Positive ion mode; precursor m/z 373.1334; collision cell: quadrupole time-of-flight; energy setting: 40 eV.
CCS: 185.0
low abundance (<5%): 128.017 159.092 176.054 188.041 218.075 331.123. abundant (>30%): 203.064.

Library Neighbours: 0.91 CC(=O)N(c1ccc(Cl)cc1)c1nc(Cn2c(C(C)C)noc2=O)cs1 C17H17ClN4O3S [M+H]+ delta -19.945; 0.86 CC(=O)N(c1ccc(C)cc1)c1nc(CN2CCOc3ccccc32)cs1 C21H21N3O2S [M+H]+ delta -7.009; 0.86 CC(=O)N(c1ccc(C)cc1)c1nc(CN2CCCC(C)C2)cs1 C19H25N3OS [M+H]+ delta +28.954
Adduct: [M+H]+
Formula: C18H20N4O3S
Fragments: 203.064 C11H11N2S+; 188.041 C10H8N2S+
Groups: amide; benzene ring; thiazole
Smiles: CC(=O)N(c1ccc(C)cc1)c1nc(Cn2c(C(C)C)noc2=O)cs1
